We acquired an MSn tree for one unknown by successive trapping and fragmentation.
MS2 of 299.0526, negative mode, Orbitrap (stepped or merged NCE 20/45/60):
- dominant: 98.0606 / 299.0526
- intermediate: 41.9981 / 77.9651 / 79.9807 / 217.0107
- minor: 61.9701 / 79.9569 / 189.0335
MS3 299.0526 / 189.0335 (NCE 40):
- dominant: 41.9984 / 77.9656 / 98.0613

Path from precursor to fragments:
C12H15N2O3S2-, minus C6H6S gives C6H9N2O3S-
Q: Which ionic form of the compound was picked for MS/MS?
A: [M-H]-
Q: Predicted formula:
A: C12H16N2O3S2
Q: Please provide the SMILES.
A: O=C(CC1CC1)NS(=O)(=O)N1CCc2sccc2C1
